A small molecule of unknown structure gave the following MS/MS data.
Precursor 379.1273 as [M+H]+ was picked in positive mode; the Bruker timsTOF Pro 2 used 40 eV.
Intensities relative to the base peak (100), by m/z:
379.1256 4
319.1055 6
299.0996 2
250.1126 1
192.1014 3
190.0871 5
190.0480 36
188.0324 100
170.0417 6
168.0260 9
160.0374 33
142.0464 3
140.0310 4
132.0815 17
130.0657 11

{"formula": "C19H17F3N2O3", "smiles": "c1cc(C(F)(F)F)nc(C)c1C(=O)N1CCc2ccccc2C1C(=O)OC", "name": "methyl 2-[2-methyl-6-(trifluoromethyl)pyridine-3-carbonyl]-1,2,3,4-tetrahydroisoquinoline-1-carboxylate"}
